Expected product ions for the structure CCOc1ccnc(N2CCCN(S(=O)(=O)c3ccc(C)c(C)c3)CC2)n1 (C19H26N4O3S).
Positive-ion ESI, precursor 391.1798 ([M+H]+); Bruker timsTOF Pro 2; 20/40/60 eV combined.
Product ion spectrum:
105.0704 (10, C8H9+), 112.0511 (7), 124.0537 (6), 126.0667 (5), 136.0510 (5, C6H6N3O+), 138.0668 (14, C6H8N3O+), 140.0822 (5, C6H10N3O+), 150.0667 (7, C7H8N3O+), 151.0735 (4), 152.0823 (7, C7H10N3O+), 164.0822 (4, C8H10N3O+), 166.0972 (5, C8H12N3O+), 169.0322 (3, C8H9O2S+), 178.0978 (4, C9H12N3O+), 363.1494 (14, C17H23N4O3S+), 391.1816 (100, C19H27N4O3S+)
